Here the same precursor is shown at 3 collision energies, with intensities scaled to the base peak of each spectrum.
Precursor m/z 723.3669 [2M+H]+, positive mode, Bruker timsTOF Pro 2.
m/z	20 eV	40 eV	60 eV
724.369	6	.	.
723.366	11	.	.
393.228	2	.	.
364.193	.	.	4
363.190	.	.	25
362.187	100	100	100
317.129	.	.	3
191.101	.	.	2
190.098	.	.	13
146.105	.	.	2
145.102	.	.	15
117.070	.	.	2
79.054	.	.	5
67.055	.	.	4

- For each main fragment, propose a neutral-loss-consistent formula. 362.187 C22H24N3O2+; 190.098 C10H12N3O+; 145.102 C11H13+
- Which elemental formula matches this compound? C22H23N3O2
- Structural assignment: CN(C)C(=O)c1cccc(-c2noc(C3C4C5CC6C7C5CC4C7C63)n2)c1
